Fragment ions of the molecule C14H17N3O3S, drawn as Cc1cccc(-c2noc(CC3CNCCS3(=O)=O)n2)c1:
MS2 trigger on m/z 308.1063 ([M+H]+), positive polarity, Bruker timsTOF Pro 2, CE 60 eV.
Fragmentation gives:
96.045 ... 100.0, 91.055 ... 85.3, 118.066 ... 31.2, 133.076 ... 19.9, 132.069 ... 19.3, 82.065 ... 15.0, 131.061 ... 7.9, 68.050 ... 7.8, 159.093 ... 6.6, 80.050 ... 6.3, 145.077 ... 6.2, 171.092 ... 5.4, 104.050 ... 5.2, 144.081 ... 5.0, 112.022 ... 4.8, 83.037 ... 4.5
Collision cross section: 170.0
